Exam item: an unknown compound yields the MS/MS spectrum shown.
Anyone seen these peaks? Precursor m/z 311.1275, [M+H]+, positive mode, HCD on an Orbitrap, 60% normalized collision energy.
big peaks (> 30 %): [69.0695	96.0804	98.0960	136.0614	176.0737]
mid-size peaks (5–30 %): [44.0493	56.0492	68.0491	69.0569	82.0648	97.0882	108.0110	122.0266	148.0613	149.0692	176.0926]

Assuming [M+H]+, what neutral mass results? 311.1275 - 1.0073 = 310.1202 Da.
Accurate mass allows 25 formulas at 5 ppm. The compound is C12H18N6O2S (-3.1 ppm, 7 rings plus double bonds).
Working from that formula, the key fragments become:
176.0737 C7H14NO2S+, loss of C5H5N5
136.0614 C5H6N5+, loss of C7H13NO2S
98.0960 C6H12N+, loss of C6H7N5O2S
96.0804 C6H10N+, loss of C6H9N5O2S
69.0695 C5H9+, loss of C7H10N6O2S
Assign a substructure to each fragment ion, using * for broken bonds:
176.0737 *CC1CCN(S(C)(=O)=O)CC1
136.0614 *Nc1ncnc2[nH]ncc12
98.0960 *CC1CCN(*)CC1
96.0804 *CC1CCN(*)CC1
Answer: C12H18N6O2S, CS(=O)(=O)N1CCC(CNc2ncnc3[nH]ncc23)CC1
